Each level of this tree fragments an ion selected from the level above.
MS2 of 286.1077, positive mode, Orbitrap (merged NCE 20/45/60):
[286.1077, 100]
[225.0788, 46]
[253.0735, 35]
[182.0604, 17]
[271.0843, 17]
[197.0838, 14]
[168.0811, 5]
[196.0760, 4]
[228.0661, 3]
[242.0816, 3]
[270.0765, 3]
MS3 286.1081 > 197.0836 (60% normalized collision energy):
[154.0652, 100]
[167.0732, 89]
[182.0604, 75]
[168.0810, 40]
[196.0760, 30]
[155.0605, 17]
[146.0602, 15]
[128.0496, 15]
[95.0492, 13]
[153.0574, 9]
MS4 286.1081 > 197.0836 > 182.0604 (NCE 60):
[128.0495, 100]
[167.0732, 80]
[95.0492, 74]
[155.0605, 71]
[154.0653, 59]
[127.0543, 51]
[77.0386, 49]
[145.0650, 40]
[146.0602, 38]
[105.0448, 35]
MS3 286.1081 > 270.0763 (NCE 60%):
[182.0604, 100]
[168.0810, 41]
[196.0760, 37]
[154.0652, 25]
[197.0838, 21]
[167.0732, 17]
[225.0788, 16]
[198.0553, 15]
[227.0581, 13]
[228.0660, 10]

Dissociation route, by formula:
C16H16NO4+ -(C3H5O3)-> C13H11NO+ -(CH3)-> C12H8NO+
C16H16NO4+ -(CH4)-> C15H12NO4+
{"adduct": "[M+H]+", "formula": "C16H15NO4", "smiles": "COc1cc2c(c(OC)c1O)c(=O)c1ccccc1n2C"}
